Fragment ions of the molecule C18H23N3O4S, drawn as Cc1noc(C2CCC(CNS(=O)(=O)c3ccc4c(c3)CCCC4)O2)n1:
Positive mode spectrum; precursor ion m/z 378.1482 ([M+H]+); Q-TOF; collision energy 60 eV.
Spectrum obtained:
- Dominant: 91.0551 [C7H7+], 116.0629 [C9H8+], 131.0863 [C10H11+]
- Intermediate: 103.0552 [C8H7+], 115.0549 [C9H7+], 128.0628, 129.0707 [C10H9+]
- Minor: 159.0930
